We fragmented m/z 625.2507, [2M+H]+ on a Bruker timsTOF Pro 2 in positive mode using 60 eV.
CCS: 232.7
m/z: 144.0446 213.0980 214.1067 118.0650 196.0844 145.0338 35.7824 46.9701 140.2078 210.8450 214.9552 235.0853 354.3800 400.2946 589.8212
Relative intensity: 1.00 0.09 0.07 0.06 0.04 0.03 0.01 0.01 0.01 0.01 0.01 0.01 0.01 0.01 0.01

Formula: C16H16N4O3
Groups: amide, benzene ring, indole, pyrazole
Name: N-[(3S,4S)-4-(1H-pyrazol-4-yloxy)oxolan-3-yl]-1H-indole-6-carboxamide
Smiles: O=C(NC1COCC1Oc1cn[nH]c1)c1ccc2cc[nH]c2c1
